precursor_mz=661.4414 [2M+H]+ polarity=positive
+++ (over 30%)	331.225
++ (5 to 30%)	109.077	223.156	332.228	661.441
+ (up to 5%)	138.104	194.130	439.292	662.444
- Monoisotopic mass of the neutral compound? 330.2168
- Anyone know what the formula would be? C17H26N6O
- Top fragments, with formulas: 331.225 C17H27N6O+, 223.156 C11H19N4O+, 109.077 C6H9N2+
- RDB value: 8
- Putative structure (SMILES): c1c(C2C(CNCc3c(C)n[nH]c3C)CCC(=O)N2C)cnn1C
- Which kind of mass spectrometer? Bruker timsTOF Pro 2
- Collision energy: 20 eV
- Collision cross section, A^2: 261.5
